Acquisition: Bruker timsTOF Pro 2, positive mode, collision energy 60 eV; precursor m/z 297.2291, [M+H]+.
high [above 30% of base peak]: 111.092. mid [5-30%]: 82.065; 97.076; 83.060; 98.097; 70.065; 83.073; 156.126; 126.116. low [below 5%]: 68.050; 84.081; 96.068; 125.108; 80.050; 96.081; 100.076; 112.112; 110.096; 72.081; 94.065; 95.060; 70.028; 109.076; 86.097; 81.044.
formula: C15H28N4O2
smiles: C(C)Cc1nc(CN2CCN(CCOC)C(CC)C2)no1
